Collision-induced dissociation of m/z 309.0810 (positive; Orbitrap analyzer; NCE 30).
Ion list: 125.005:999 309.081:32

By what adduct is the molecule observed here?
[M+H]+
What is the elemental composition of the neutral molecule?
C16H12N4OS
Annotated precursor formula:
C16H13N4OS+
In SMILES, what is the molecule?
Cc1ccc(-c2nc(-c3cccc(-c4ccn[nH]4)c3)no2)s1
Identified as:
5-(5-METHYLTHIOPHEN-2-YL)-3-[3-(1H-PYRAZOL-5-YL)PHENYL]-1,2,4-OXADIAZOLE
